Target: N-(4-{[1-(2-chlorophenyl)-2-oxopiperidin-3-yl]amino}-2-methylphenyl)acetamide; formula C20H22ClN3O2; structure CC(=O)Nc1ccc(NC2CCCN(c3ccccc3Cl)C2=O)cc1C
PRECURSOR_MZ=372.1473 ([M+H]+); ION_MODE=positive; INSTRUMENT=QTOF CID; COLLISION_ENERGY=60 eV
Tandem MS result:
LARGE, above 30% of base peak:
122.0846
MEDIUM, 5-30%:
121.0769	138.0111	144.0813	145.0799	158.0952	180.0579	217.1344
Ion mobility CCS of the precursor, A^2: 194.6
